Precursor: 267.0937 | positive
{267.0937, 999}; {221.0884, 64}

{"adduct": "[M+H]+", "neutral_mass": "266.0867", "candidate_formulas": "C13H12F2N2O2 (-1.0 ppm), C10H16ClF5 (+1.3 ppm), C6H9F3N8O (+4.8 ppm); 15 CHNOPSFCl formulas within 5 ppm", "formula": "C13H12F2N2O2", "fragments": "221.0884 C12H11F2N2+", "smiles": "Cc1nn(-c2ccc(F)cc2F)c(C)c1CC(=O)O", "instrument": "Orbitrap ID-X", "collision_energy": "NCE 20%"}
